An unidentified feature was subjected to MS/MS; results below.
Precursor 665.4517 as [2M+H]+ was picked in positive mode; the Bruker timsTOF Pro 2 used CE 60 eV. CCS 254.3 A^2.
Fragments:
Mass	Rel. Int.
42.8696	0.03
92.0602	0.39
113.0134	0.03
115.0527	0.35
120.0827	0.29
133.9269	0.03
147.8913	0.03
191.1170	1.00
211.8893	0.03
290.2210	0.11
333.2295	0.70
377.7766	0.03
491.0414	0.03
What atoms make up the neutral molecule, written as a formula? C18H28N4O2
What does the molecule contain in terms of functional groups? amide; tertiary amine; urea; benzene ring
What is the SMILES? CC(NC(N)=O)C(=O)NCc1ccc(CN2CCCCCC2)cc1
